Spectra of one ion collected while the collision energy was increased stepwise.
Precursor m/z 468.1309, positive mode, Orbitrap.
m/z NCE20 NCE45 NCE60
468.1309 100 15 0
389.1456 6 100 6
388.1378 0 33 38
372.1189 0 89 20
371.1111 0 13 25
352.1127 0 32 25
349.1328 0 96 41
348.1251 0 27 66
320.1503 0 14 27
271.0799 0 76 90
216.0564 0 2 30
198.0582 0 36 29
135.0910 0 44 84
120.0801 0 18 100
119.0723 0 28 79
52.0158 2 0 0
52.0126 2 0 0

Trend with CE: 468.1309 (C20H21F3N5O3S+) dominant early, 120.0801 (C8H10N+) dominant late.
Q: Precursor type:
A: [M+H]+
Q: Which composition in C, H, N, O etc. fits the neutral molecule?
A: C20H20F3N5O3S
Q: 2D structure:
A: c1(C(F)(F)F)cnc(Nc2ccc(O)cc2)nc1NCc1cccc(N(C)S(C)(=O)=O)c1
